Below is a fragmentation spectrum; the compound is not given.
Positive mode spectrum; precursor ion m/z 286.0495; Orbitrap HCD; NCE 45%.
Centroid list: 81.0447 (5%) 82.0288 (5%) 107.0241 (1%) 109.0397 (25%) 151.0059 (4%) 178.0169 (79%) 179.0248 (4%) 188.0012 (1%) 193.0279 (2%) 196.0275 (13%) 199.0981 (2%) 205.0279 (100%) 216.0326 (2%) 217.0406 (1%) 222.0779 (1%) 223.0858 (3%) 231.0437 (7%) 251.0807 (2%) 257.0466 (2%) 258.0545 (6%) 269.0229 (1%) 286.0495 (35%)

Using [M+H]+, the arithmetic 286.0495 - 1.0073 gives 285.0422 Da for M.
Mass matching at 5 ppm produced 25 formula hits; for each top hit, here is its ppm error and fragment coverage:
C10H11N3O5S +1.0 ppm, 97%
C9H9FN5O3P -1.7 ppm, 90%
C13H8ClN5O +1.7 ppm, 99%
C12H8N5O2P +2.3 ppm, 99%
No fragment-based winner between C13H8ClN5O and C12H8N5O2P; C13H8ClN5O is assigned (+1.7 ppm, RDBE 12).
Assigned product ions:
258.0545 C12H9ClN5+, loss of carbon monoxide (CO)
205.0279 C9H6ClN4+, loss of C4H3NO
All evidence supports C13H8ClN5O with the connectivity Nc1nc2ccc(Cl)cc2c2nc(-c3ccco3)nn12.
What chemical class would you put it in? Benzodiazines
